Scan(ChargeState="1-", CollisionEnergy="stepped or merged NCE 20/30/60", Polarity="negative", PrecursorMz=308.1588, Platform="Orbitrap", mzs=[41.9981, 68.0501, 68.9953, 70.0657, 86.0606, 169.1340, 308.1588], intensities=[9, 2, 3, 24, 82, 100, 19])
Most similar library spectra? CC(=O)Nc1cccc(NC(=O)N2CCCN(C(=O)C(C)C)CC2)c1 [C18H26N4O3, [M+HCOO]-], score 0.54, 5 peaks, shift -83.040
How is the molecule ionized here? [M-H]-
What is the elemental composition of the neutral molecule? C13H22F3N3O2
PRECURSOR_FORMULA: C13H21F3N3O2-
Exercise: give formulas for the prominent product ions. 169.1340 C9H17N2O-; 86.0606 C4H8NO-; 70.0657 C4H8N-; 68.9953 CF3-; 41.9981 CNO-
Diagnostic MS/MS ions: 41.9981 = cyanate
Structure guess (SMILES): CC(C)C(=O)N1CCCN(C(=O)NC(C)C(F)(F)F)CC1
Name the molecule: 4-(2-methylpropanoyl)-N-(1,1,1-trifluoropropan-2-yl)-1,4-diazepane-1-carboxamide
